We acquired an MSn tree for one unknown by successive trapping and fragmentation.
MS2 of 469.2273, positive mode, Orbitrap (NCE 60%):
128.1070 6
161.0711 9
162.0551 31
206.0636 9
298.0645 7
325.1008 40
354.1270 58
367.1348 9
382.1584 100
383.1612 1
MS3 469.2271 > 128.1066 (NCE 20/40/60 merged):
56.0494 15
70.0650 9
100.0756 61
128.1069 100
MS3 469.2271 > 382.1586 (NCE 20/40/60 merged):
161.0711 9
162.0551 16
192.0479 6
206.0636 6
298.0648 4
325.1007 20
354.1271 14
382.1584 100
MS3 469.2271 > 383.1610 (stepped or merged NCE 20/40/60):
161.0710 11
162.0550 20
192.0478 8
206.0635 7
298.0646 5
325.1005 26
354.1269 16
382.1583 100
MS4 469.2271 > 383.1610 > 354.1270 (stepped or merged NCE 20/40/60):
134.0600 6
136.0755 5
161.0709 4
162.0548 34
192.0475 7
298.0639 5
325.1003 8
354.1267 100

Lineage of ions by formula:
C25H33N4O3S+ -(C18H19N3O2S)-> C7H14NO+
C25H33N4O3S+ -(C4H9NO)-> C21H24N3O2S+
adduct: [M+H]+
formula: C25H32N4O3S
smiles: COc1ccc(-n2c(NCCCN3CCOCC3)nc3sc4c(c3c2=O)CCCCC4)cc1
